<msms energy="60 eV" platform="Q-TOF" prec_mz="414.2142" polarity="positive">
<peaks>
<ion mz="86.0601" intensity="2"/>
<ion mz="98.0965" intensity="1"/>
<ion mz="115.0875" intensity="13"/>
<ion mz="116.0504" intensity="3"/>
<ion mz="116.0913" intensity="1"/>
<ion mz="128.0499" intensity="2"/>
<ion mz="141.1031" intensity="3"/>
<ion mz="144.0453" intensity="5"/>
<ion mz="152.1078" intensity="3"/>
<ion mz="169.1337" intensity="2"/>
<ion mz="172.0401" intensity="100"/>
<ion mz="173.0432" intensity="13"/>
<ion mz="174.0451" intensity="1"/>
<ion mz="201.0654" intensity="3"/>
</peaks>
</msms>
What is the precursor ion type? [M+H]+
Neutral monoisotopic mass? 413.2063
Give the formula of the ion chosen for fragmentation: C21H28N5O4+
Formula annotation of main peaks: 201.0654 C11H9N2O2+; 172.0401 C10H6NO2+; 144.0453 C9H6NO+; 141.1031 C7H13N2O+; 116.0504 C8H6N+; 115.0875 C5H11N2O+
What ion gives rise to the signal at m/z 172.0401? C10H6NO2+
Proposed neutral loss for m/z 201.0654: C10H19N3O2
Give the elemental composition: C21H27N5O4
RDB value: 11
Contained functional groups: amide, phenol, tertiary amine, benzene ring, pyridine, piperidine
Structure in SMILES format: NC(=O)C1CCCN(CCCNC(=O)CNC(=O)c2cnc3ccccc3c2O)C1
